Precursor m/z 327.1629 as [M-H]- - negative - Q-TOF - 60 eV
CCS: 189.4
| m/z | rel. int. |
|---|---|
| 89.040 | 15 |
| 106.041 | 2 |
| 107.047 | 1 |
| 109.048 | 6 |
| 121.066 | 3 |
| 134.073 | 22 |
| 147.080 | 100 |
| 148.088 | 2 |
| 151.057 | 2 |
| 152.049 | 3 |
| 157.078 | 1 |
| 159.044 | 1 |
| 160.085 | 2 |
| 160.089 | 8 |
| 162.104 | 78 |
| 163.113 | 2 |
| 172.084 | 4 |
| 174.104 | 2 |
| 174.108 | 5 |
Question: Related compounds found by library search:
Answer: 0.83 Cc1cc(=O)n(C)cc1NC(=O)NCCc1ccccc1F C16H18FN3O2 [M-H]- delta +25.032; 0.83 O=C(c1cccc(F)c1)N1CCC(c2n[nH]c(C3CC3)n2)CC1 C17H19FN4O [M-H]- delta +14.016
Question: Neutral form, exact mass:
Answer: 328.1699
Question: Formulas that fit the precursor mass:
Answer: C18H21FN4O (+0.7 ppm), C19H30Cl2 (-6.9 ppm), C20H24O4 (+8.3 ppm), C8H25ClN10S (+8.8 ppm); 40 CHNOPSFCl formulas within 10 ppm
Question: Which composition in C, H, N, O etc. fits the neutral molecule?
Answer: C18H21FN4O
Question: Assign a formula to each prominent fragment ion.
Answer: 162.104 C9H12N3-, 134.073 C7H8N3-, 109.048 C7H6F-, 89.040 C7H5-
Question: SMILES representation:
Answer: Cc1ccc(C(=O)N2CCC(c3n[nH]c(C4CC4)n3)CC2)cc1F
